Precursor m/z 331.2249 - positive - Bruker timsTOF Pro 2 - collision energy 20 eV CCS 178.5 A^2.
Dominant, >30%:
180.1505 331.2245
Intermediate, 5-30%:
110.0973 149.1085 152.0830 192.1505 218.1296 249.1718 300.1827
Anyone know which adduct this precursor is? [M+H]+. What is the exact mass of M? 330.2168. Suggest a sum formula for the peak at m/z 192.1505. C11H18N3+. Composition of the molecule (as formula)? C17H26N6O. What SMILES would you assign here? CCOc1cncc(NCC2CCCN(C)C2c2ccnn2C)n1.
